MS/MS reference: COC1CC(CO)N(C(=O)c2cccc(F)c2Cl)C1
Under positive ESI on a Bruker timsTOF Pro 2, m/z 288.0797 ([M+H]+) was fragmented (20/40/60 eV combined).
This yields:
m=82.0656 i=4; m=108.9844 i=12; m=114.0920 i=8; m=128.9908 i=46; m=156.9870 i=100; m=256.0544 i=6; m=270.0700 i=9; m=288.0809 i=26
CCS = 157.1
